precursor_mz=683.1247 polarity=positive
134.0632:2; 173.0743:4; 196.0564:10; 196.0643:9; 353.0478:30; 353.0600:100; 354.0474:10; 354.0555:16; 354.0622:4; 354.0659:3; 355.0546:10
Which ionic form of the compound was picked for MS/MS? [2M+Na]+. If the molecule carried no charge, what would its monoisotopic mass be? 330.0674. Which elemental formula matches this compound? C16H14N2O4S. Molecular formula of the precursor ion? C32H28N4NaO8S2+. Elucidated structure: O=S(=O)(Cc1nnc(Cc2ccccc2)o1)c1ccc(O)cc1. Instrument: Bruker timsTOF Pro 2. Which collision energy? 60 eV. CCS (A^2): 252.4.
